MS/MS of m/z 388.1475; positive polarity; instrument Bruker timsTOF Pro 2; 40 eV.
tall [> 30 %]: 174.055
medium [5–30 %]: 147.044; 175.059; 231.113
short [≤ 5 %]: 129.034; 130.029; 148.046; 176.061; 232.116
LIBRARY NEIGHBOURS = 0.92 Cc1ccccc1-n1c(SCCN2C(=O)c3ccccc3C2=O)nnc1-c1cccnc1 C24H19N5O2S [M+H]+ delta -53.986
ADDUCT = [M+H]+
FORMULA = C20H19F2N3O3
PRECURSOR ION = C20H20F2N3O3+
NAME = N-(2,6-difluorophenyl)-2-{[2-(1,3-dioxo-2,3-dihydro-1H-isoindol-2-yl)ethyl](ethyl)amino}acetamide
SMILES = CCN(CCN1C(=O)c2ccccc2C1=O)CC(=O)Nc1c(F)cccc1F
